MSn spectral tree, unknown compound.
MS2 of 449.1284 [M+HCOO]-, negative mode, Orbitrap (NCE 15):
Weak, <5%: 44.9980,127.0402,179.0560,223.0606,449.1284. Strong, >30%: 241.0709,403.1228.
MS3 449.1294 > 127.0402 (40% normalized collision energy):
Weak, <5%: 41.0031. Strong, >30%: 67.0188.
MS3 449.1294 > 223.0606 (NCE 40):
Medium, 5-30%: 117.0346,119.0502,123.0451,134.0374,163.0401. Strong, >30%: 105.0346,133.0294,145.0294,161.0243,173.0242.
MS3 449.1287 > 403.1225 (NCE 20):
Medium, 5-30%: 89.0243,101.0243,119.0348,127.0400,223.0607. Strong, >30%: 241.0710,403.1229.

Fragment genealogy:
C18H25O13- -(C12H18O10)-> C6H7O3-
C18H25O13- -(C7H14O8)-> C11H11O5-
C18H25O13- -(CH2O2)-> C17H23O11-
1. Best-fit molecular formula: C17H24O11
2. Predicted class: Terpene glycosides
3. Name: Gardenoside
4. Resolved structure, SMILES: COC(=O)C1=COC(OC2OC(CO)C(O)C(O)C2O)C2C1C=CC2(O)CO
